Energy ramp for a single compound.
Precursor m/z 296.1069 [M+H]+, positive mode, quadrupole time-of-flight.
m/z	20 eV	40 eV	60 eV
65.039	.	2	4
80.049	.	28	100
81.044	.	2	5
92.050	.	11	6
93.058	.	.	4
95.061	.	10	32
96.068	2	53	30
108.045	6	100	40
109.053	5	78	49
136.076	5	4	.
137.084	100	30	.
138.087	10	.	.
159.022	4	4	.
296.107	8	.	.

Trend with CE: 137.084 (C8H11NO+) dominant early, 80.049 (C5H6N+) dominant late.
{"fragments": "137.084 C8H11NO+; 109.053 C6H7NO+; 108.045 C6H6NO+; 96.068 C5H8N2+; 95.061 C5H7N2+; 92.050 C6H6N+; 80.049 C5H6N+", "formula": "C13H17N3O3S", "smiles": "CCOc1ccccc1NS(=O)(=O)c1c(C)n[nH]c1C"}
